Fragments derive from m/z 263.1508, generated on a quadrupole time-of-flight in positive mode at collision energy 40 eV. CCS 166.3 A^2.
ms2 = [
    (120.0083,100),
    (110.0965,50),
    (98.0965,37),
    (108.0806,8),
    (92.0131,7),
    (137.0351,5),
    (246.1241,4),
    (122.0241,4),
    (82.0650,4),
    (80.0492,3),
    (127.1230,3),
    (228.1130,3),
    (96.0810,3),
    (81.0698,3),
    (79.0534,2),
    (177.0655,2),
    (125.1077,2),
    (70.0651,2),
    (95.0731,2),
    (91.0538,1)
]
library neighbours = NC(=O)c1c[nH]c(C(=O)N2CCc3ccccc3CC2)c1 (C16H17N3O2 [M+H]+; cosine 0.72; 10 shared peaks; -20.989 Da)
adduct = [M+H]+
formula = C13H18N4O2
neutral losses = H3N (ammonia) to 246.1241
smiles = NC(=O)c1ccc(C(=O)NC2(C3CCNC3)CC2)[nH]1
